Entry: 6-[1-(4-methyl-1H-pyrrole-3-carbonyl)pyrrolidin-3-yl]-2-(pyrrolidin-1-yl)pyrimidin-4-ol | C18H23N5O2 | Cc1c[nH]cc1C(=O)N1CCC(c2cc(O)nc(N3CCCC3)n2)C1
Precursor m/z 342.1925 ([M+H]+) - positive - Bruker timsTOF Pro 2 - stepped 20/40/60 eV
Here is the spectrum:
# Mass;intensity %
80.050;3
97.076;3
108.045;42
110.061;7
140.083;2
192.114;3
204.114;18
206.130;23
218.130;3
235.156;100
342.193;56
